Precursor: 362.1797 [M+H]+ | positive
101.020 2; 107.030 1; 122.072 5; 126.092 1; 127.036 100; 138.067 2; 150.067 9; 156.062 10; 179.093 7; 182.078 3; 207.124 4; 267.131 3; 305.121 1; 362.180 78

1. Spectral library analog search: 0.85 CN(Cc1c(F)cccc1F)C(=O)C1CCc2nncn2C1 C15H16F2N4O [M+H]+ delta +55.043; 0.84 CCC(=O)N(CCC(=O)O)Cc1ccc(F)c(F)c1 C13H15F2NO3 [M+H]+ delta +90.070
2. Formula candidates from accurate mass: C18H21F2N5O (+2.8 ppm), C19H30Cl2FN (-4.2 ppm), C14H27ClF3N3O2 (-5.4 ppm), C12H26F3N5O2S (-9.7 ppm), C11H29Cl2N7O2 (-9.8 ppm); 52 CHNOPSFCl formulas within 10 ppm
3. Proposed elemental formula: C18H21F2N5O
4. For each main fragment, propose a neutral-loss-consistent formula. 179.093 C8H11N4O+; 156.062 C8H8F2N+; 150.067 C7H8N3O+; 127.036 C7H5F2+; 122.072 C6H8N3+
5. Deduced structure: O=C(NCC1CN(Cc2ccc(F)c(F)c2)C1)C1CCc2nncn2C1
6. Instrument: Bruker timsTOF Pro 2
7. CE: 20/40/60 eV combined
8. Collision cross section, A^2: 179.0
